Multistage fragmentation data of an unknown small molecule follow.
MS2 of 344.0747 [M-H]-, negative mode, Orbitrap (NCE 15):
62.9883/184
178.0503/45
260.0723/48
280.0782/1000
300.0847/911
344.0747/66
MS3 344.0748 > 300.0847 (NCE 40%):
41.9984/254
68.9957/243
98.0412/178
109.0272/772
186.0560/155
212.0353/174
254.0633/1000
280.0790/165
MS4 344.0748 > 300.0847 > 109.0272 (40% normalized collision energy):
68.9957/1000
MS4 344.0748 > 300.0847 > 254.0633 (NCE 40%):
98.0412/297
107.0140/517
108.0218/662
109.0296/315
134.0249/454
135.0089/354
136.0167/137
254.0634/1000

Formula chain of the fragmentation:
C15H13F3NO5- -(CO2)-> C14H13F3NO3- -(C10H9NO3)-> C4H4F3-
C15H13F3NO5- -(CO2)-> C14H13F3NO3- -(C2H3F)-> C12H10F2NO3-
Molecular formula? C15H14F3NO5. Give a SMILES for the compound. O=C(c1ccc2c(c1)OCCO2)N1CCC(C(=O)O)(C(F)(F)F)C1.
